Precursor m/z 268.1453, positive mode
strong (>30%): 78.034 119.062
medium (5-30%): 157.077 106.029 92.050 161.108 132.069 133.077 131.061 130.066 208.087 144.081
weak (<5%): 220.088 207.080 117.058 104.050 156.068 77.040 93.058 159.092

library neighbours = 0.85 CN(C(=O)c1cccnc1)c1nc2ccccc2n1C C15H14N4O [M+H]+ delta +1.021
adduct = [M+H]+
candidate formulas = C13H18FN3O2 (-1.1 ppm), C16H17N3O (+3.2 ppm), C11H23FNO3P (-7.2 ppm), C9H14FN9 (+9.0 ppm), C13H21N3OS (-9.4 ppm); 12 CHNOPSFCl formulas within 10 ppm
formula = C16H17N3O
fragments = 161.108 C10H13N2+, 157.077 C10H9N2+, 133.077 C8H9N2+, 132.069 C8H8N2+, 119.062 C7H7N2+, 106.029 C6H4NO+, 92.050 C6H6N+, 78.034 C5H4N+
groups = amide, aniline nitrogen, benzene ring, pyridine, pyrrolidine
smiles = O=C(Nc1ccccc1N1CCCC1)c1cccnc1
instrument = Bruker timsTOF Pro 2
collision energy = 60 eV
ccs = 161.1
